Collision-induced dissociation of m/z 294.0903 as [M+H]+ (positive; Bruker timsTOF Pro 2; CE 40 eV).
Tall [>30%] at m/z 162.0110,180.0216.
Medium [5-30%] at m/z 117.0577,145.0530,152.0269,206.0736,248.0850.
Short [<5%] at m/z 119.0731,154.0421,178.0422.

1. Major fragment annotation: 180.0216 C9H7ClNO+, 162.0110 C9H5ClN+, 152.0269 C8H7ClN+, 145.0530 C9H7NO+, 117.0577 C8H7N+
2. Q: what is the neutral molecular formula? C15H16ClNO3
3. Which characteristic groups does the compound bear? carboxylic acid; amide; benzene ring; aryl chloride
4. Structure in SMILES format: O=C(CC1(C(=O)O)CCC1)N1CCc2ccc(Cl)cc21
